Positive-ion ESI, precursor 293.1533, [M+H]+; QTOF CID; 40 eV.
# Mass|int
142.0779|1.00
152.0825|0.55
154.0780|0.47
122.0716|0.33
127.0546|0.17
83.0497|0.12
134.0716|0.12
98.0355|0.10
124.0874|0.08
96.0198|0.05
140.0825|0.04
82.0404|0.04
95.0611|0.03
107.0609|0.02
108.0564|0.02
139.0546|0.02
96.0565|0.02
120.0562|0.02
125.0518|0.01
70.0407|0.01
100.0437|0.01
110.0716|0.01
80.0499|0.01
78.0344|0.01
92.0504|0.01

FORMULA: C13H17FN6O
GROUPS: pyrimidine, aryl fluoride
SMILES: n1cnc(NCC2CCOC2c2ncn[nH]2)c(F)c1CC
